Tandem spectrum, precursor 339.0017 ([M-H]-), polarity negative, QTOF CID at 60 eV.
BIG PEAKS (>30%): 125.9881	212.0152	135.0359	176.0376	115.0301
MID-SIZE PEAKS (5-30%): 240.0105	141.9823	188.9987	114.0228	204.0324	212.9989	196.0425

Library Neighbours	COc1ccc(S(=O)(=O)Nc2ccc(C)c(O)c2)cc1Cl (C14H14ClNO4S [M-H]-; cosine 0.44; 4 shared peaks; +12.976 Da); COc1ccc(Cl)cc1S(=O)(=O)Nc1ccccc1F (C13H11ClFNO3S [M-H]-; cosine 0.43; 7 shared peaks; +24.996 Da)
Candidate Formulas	C14H10ClFN2O3S (+1.5 ppm), C9H6Cl2N10O (-3.9 ppm), C16H8ClF3O3 (-7.1 ppm); 137 CHNOPSFCl formulas within 10 ppm
Formula	C14H10ClFN2O3S
Smiles	COc1ccc(S(=O)(=O)Nc2ccc(C#N)cc2F)cc1Cl
